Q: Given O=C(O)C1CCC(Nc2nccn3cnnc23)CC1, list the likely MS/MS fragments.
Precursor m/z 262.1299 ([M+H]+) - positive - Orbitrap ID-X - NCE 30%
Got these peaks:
136.0614/100%[C5H6N5+] 244.1193/23%[C12H14N5O+] 81.0696/13%[C6H9+] 262.1299/9%[C12H16N5O2+]
